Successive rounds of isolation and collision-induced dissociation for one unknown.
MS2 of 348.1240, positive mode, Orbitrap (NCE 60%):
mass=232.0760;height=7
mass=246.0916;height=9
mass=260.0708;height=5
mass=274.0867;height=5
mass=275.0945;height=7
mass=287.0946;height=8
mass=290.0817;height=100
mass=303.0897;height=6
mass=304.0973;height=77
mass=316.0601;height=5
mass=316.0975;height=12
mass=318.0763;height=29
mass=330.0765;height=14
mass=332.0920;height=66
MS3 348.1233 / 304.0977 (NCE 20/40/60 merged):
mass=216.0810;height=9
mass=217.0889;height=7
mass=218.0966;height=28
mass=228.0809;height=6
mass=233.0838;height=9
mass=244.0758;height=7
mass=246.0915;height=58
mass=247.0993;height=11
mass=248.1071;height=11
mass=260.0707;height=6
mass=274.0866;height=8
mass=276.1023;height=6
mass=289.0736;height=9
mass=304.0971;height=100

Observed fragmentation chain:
C21H18NO4+, minus C2H4O gives C19H14NO3+
ADDUCT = [M]+
FORMULA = C21H18NO4+
NP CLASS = Alkaloids / Tyrosine alkaloids
NAME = chelerythrine
SMILES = COc1ccc2c(c[n+](C)c3c4cc5c(cc4ccc23)OCO5)c1OC
MAIN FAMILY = Papaveraceae
